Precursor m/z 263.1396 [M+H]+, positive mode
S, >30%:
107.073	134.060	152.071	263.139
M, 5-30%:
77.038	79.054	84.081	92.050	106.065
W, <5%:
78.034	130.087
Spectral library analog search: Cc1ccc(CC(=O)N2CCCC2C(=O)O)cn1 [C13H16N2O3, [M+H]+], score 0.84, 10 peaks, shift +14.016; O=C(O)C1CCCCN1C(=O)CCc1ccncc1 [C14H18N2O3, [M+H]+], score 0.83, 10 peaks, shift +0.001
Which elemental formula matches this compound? C14H18N2O3
Fragment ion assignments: 152.071 C8H10NO2+, 134.060 C8H8NO+, 107.073 C7H9N+
Are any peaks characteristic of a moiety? 84.081 = tetrahydropyridinium (piperidine type)
Please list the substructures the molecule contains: carboxylic acid; amide; pyridine; piperidine
Enter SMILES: Cc1ccc(CC(=O)N2CCCCC2C(=O)O)cn1
MS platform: Bruker timsTOF Pro 2
Energy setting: stepped 20/40/60 eV
CCS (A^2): 163.1
